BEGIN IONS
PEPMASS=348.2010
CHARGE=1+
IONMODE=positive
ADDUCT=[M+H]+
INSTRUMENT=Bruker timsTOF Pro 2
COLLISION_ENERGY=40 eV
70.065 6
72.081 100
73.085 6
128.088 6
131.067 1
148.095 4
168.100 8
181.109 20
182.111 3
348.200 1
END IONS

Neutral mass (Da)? 347.1933
Which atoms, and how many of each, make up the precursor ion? C15H25F3N5O+
Peak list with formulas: 181.109 C8H13N4O+, 168.100 C7H13F3N+, 128.088 C7H11FN+, 72.081 C4H10N+, 70.065 C4H8N+
Annotation, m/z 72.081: C4H10N+
Going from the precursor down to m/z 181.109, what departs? C7H12F3N
Which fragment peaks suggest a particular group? 70.065 = pyrrolinium (proline/pyrrolidine immonium)
From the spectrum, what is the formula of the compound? C15H24F3N5O
Rings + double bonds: 5
What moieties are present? tertiary amine; urea; pyrrolidine; pyrazole; trifluoromethyl
Enter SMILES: CN(C)CCn1ccc(NC(=O)N2CCC(C(F)(F)F)C2(C)C)n1
